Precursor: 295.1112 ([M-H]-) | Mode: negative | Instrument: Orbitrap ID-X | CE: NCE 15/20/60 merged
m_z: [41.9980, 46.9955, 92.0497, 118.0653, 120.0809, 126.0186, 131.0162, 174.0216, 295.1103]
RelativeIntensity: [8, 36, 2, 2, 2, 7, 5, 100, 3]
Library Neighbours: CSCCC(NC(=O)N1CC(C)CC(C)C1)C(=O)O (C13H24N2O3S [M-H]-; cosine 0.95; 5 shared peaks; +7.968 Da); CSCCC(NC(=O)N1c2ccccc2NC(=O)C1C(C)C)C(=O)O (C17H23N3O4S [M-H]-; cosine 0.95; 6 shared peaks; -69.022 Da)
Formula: C14H20N2O3S
Fragments: 174.0216 C6H8NO3S-, 46.9955 CH3S-, 41.9980 CNO-
Rdbe: 6
Smiles: O=C(O)C(CCSC)NC(=O)N(CC)c1ccccc1
